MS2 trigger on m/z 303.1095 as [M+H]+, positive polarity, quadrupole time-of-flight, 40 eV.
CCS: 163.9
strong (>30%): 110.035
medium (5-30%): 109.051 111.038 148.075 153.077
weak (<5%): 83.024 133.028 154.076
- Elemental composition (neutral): C14H14N4O4
- What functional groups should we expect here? carboxylic acid; amide; benzene ring
- Proposed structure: Cn1ncc(C(=O)N2CCOc3ccccc3C2C(=O)O)n1
- Identified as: 4-(2-methyl-2H-1,2,3-triazole-4-carbonyl)-2,3,4,5-tetrahydro-1,4-benzoxazepine-5-carboxylic acid
